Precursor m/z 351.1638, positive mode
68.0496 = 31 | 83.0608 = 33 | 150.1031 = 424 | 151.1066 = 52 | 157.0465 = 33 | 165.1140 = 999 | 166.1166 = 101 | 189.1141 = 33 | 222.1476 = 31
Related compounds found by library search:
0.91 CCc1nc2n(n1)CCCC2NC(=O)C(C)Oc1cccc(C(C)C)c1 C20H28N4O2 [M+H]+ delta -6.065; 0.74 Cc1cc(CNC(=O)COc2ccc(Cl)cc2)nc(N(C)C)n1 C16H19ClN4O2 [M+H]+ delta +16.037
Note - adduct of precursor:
[M+H]+
Neutral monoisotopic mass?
350.1554
Elemental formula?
C17H20F2N4O2
Assign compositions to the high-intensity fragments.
165.1140 C8H13N4+, 157.0465 C8H7F2O+, 150.1031 C8H12N3+
Structure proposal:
C1CCn2nc(CC)nc2C1NC(=O)C(C)Oc1ccc(F)c(F)c1
Which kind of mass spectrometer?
Bruker timsTOF Pro 2
Energy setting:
40 eV
Collision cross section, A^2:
184.7
